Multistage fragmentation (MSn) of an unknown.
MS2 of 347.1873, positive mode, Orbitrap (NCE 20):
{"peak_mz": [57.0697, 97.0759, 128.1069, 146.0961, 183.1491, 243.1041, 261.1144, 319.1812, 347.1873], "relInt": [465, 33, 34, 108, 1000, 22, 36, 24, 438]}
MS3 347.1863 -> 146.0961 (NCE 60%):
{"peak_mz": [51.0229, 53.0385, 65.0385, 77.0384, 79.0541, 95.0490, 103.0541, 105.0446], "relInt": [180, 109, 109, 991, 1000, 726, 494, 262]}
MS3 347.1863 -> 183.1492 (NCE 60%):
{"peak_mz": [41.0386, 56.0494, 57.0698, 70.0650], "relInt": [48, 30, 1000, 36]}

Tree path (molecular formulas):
C18H24FN4O2+ -(C8H5FN2O)-> C10H19N2O+
{"adduct": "[M+H]+", "formula": "C18H23FN4O2", "smiles": "CC(C)(C)C(=O)N1CCN(Cc2noc(-c3ccc(F)cc3)n2)CC1"}
